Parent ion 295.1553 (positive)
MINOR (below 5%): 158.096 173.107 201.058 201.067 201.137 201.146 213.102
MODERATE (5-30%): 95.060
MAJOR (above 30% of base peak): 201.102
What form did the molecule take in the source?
[M+H]+
Possible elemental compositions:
C17H18N4O (-0.1 ppm), C9H19F5N4O (+0.4 ppm), C13H23FO6 (+0.5 ppm), C9H22N6O3S (+2.1 ppm), C14H27FOS2 (-2.4 ppm); 10 CHNOPSFCl formulas within 5 ppm
Candidate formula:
C17H18N4O
Q: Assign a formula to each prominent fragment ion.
213.102 C13H13N2O+; 201.102 C12H13N2O+; 95.060 C5H7N2+
To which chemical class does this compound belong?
Organoheterocyclic compounds > Indoles and derivatives > N-alkylindoles
Compound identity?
alosetron
What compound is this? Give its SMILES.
Cc1[nH]cnc1CN1CCc2c(c3ccccc3n2C)C1=O
Which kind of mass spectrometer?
Orbitrap ID-X
Which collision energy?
30% (normalized)
